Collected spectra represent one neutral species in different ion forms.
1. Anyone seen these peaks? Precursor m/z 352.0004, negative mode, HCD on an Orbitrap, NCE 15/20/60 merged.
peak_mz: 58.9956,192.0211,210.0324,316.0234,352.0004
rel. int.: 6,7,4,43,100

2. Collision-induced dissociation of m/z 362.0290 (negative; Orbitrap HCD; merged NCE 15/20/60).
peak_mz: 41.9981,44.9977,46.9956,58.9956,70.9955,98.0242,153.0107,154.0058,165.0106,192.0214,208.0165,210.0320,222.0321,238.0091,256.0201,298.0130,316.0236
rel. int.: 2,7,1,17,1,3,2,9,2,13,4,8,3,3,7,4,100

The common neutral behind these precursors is 317.0310 from 352.0004 as [M+Cl]-, 317.0308 from 362.0290 as [M+HCOO]-.
- Which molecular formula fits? C13H16ClNO2S2
- Annotated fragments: from the [M+Cl]- precursor, 316.0234 C13H15ClNO2S2-; 210.0324 C10H9ClNO2-; 58.9956 C2H3S-
- In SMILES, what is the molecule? Clc1cccc(C(=O)NCC2(O)CSCCSC2)c1
- What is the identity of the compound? 3-Chloro-N-[(6-hydroxy-1,4-dithiepan-6-yl)methyl]benzamide
